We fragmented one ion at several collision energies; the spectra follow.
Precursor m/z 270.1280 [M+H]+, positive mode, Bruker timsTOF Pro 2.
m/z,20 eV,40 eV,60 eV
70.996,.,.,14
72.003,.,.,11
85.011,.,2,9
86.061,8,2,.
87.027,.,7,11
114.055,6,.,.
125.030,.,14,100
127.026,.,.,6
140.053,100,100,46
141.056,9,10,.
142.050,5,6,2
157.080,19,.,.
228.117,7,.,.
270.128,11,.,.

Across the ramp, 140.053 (C7H10NS+) is the base peak at the low end and 125.030 (C6H7NS+) at the high end.
- Candidate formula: C12H19N3O2S
- What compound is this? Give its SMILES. N(C(C)=O)C(C)C(=O)NC(C)c1nc(CC)cs1
